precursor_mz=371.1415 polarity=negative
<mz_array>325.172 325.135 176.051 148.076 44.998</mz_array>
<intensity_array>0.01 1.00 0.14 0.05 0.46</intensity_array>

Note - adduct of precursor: [M+HCOO]-
What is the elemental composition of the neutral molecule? C19H19FN2O2
What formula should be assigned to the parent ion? C20H20FN2O4-
Major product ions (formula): 325.135 C19H18FN2O2-
Losses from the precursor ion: CH2O2 (formic acid from the adduct) to 325.135
Detected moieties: amide, lactam, benzene ring, aryl fluoride
Annotated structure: C1(NC(=O)CCc2ccccc2)CC(=O)N(c2ccc(F)cc2)C1
MS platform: Orbitrap ID-X
CE: NCE 20%
